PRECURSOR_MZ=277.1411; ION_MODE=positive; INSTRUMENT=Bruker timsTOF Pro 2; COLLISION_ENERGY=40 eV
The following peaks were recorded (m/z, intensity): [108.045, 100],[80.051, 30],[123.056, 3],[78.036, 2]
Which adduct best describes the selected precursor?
[M+H]+
Which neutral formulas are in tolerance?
C12H16N6O2 (+1.3 ppm), C7H19F3N6S (-2.1 ppm), C11H20F4O3 (-3.7 ppm); 20 CHNOPSFCl formulas within 10 ppm
Provide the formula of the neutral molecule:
C12H16N6O2
Can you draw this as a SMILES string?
CC(C)Oc1ccc(CNC(=O)Cn2cnnn2)cn1
